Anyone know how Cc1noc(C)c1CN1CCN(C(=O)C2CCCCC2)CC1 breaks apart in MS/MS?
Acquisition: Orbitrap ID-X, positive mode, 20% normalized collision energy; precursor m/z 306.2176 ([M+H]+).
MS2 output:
m/z | rel_int | assignment
306.2173 | 14 | C17H28N3O2+
197.1646 | 90 | C11H21N2O+
196.1442 | 9 | C10H18N3O+
110.0599 | 100 | C6H8NO+
87.0915 | 12 | C4H11N2+
83.0855 | 4 | C6H11+
68.0493 | 9 | C4H6N+
